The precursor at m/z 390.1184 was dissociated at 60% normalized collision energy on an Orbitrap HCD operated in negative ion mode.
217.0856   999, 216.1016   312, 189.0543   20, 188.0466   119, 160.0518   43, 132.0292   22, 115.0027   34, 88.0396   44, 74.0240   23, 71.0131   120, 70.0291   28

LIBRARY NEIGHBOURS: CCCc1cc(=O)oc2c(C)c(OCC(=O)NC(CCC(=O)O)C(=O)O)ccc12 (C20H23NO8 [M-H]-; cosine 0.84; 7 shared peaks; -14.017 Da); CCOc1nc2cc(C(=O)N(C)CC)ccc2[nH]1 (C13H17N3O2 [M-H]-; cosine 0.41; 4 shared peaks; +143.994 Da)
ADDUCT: [M-H]-
FORMULA: C19H21NO8
SMILES: CCCc1cc(=O)oc2c(C)c(OCC(=O)NC(CC(=O)O)C(=O)O)ccc12
NAME: EiM07-16913
